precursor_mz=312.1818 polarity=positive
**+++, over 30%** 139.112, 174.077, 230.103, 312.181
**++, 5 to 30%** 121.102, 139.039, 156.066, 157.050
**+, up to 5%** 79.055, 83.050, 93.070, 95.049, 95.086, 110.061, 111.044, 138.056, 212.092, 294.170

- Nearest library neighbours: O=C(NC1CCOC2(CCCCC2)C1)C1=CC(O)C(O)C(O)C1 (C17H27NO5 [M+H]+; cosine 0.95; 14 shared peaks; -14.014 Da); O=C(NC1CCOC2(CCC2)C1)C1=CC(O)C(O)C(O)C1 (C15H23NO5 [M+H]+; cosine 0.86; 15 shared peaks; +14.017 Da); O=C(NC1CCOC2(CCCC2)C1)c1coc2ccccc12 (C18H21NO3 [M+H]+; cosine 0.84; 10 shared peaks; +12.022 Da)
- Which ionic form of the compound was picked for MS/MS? [M+H]+
- Candidate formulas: C16H25NO5 (+4.0 ppm), C14H27F2NO2S (+4.7 ppm), C9H22FN7O4 (+9.0 ppm); 20 CHNOPSFCl formulas within 10 ppm
- Identify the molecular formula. C16H25NO5
- Key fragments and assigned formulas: 230.103 C10H16NO5+, 174.077 C7H12NO4+, 156.066 C7H10NO3+, 139.112 C9H15O+, 121.102 C9H13+
- Compound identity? (3R,4S,5R)-3,4,5-trihydroxy-N-{6-oxaspiro[4.5]decan-9-yl}cyclohex-1-ene-1-carboxamide
- Propose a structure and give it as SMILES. O=C(NC1CCOC2(CCCC2)C1)C1=CC(O)C(O)C(O)C1
- Instrument: Bruker timsTOF Pro 2
- Collision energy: 20 eV
